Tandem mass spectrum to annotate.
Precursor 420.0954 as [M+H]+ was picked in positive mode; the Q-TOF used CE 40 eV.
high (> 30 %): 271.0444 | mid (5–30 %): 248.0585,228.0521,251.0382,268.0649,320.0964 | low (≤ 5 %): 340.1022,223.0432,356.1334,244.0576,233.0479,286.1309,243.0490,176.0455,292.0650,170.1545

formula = C15H16F3N5O4S
smiles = COc1ccc(-n2ncc(C(=O)NC3CS(=O)(=O)C3(C)C)c2C(F)(F)F)nn1
